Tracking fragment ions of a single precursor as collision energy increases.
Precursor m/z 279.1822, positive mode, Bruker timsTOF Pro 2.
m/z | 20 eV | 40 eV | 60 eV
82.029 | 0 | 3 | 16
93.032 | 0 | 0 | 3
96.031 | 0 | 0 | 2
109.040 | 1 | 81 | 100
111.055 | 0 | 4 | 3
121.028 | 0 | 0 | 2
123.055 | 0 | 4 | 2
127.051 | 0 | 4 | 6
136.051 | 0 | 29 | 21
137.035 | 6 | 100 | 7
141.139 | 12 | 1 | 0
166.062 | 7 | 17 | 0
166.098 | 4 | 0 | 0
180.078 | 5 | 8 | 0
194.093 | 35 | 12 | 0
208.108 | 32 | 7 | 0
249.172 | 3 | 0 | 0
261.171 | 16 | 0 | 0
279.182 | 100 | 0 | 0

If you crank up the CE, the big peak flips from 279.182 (C14H23N4O2+) to 109.040 (C5H5N2O+).
Question: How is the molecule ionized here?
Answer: [M+H]+
Question: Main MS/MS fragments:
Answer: 261.171 C14H21N4O+; 208.108 C10H14N3O2+; 194.093 C9H12N3O2+; 166.062 C7H8N3O2+; 141.139 C8H17N2+; 137.035 C6H5N2O2+; 136.051 C6H6N3O+; 109.040 C5H5N2O+
Question: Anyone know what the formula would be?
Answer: C14H22N4O2
Question: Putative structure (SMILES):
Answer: CCC1CN(C)CCCN1C(=O)c1ncc(OC)cn1
